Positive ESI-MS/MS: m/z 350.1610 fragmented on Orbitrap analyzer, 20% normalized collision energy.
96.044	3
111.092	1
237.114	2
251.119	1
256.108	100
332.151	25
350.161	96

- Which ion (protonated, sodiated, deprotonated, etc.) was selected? [M+H]+
- Formula: C19H19N5O2
- Neutral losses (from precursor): H2O (water) to 332.151
- Can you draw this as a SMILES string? CCn1nc(C)cc1C(=O)Nc1cccc(C(=O)Nc2ccccn2)c1
